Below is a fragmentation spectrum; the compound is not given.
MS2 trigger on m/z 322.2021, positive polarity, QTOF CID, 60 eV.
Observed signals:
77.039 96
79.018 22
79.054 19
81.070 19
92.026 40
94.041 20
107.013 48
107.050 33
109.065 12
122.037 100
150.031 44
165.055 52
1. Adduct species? [M+H]+
2. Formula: C18H27NO4
3. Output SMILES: COc1ccc(OC)c(C(=O)NC(CCO)C2CCCCC2)c1
